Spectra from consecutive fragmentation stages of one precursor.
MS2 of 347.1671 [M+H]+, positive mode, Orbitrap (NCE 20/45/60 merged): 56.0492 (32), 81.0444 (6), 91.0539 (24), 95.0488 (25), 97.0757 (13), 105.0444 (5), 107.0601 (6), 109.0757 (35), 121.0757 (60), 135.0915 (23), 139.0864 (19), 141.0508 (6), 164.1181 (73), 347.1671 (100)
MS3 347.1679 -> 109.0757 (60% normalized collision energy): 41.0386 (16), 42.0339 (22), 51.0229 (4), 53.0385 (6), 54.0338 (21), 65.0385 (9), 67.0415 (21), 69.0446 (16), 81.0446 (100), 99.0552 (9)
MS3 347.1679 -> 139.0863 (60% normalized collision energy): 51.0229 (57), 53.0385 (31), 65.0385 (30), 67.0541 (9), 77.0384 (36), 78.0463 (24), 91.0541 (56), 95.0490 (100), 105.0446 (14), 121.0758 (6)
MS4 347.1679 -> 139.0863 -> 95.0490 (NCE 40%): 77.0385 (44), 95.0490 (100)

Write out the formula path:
C18H21F2N4O+ -(C12H12F2N2O)-> C6H9N2+
Formula: C18H20F2N4O
Smiles: n1c(C2CC2)cc2n1CCN(C(=O)NC(c1ccccc1)C(F)F)C2
